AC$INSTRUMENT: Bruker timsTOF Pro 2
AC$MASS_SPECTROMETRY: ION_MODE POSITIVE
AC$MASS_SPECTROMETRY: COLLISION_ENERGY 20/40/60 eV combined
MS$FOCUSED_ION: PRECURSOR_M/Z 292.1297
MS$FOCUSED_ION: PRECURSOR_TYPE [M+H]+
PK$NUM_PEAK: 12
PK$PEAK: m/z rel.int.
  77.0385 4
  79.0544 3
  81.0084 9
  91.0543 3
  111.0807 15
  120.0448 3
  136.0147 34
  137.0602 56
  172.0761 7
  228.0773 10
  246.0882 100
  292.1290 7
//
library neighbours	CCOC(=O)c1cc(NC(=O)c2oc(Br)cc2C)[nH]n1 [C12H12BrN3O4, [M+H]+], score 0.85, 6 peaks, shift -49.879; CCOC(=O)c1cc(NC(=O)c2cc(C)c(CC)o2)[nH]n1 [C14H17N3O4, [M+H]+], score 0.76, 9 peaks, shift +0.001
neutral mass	291.1219
formula	C14H17N3O4
fragments	246.0882 C12H12N3O3+; 228.0773 C12H10N3O2+; 137.0602 C8H9O2+; 136.0147 C5H2N3O2+; 111.0807 C7H11O+
smiles	CCOC(=O)c1cc(NC(=O)c2oc(CC)cc2C)[nH]n1
